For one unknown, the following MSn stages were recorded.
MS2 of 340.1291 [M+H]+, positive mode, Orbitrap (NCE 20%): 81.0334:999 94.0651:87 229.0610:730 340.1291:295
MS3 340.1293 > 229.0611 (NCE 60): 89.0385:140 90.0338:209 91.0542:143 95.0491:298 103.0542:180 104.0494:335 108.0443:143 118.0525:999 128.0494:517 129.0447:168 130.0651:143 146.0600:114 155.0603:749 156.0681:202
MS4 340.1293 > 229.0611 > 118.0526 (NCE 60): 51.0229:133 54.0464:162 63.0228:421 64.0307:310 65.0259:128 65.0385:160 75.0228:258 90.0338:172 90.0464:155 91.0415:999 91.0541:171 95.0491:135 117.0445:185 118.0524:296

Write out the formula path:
C18H18N3O4+ -(C6H9NO)-> C12H9N2O3+
- Proposed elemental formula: C18H17N3O4
- Structural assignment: Cc1c(C(=O)O)cnn1-c1ccc(C(=O)N(C)Cc2ccoc2)cc1
